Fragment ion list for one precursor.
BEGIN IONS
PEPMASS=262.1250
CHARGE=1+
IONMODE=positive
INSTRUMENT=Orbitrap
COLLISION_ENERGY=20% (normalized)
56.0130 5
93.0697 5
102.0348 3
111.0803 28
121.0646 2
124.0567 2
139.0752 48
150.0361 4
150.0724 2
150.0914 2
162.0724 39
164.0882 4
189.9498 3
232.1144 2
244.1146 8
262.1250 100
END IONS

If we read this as [M+H]+, the neutral should be 262.1250 - 1.0073 = 261.1177 Da.
Formula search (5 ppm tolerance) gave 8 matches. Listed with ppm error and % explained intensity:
C12H17F2NO3 +0.3 ppm, 98%
C7H18ClF2N5O +3.6 ppm, 41%
C6H18F2N5O2P +4.2 ppm, 68%
C15H16FNO2 +4.7 ppm, 59%
Formula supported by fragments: C12H17F2NO3, +0.3 ppm, RDBE 4.
Explaining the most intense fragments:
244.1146 C12H16F2NO2+, loss of water (H2O)
164.0882 C7H12F2NO+, loss of C5H6O2
162.0724 C7H10F2NO+, loss of C5H8O2
139.0752 C8H11O2+, loss of C4H7F2NO
111.0803 C7H11O+, loss of C5H7F2NO2
93.0697 C7H9+, loss of C5H9F2NO3
56.0130 C2H2NO+, loss of C10H16F2O2
Parts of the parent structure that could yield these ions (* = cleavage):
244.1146 *CC1CC1(C(=O)N1CC(OC(F)F)C1)C(*)(C)C
139.0752 *C(=O)C12CC1COC2(C)C
111.0803 *C12CC1COC2(C)C
So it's CC1(C)OCC2CC21C(=O)N1CC(OC(F)F)C1, which fits C12H17F2NO3.
